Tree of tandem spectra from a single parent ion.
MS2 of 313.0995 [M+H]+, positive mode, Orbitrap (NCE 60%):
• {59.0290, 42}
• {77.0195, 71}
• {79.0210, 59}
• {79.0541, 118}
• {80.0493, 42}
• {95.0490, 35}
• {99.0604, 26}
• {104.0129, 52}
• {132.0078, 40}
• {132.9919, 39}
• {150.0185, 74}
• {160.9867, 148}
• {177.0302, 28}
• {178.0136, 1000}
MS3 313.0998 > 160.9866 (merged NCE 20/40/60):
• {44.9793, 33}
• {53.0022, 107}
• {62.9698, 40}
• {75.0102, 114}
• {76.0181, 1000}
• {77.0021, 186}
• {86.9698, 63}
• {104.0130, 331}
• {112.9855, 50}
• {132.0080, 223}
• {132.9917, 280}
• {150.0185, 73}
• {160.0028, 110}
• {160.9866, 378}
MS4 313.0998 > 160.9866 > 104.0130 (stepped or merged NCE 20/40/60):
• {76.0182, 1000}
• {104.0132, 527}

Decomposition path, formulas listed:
C14H15F2N2O4+ -(C6H14F2N2)-> C8HO4+
- Give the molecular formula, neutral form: C14H14F2N2O4
- Compound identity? 5-[(1,1-difluoro-2-methylpent-4-en-2-yl)carbamoyl]-4H-furo[3,2-b]pyrrole-3-carboxylic acid
- Structure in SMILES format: C(=O)(O)c1coc2cc(C(=O)NC(C)(CC=C)C(F)F)[nH]c12
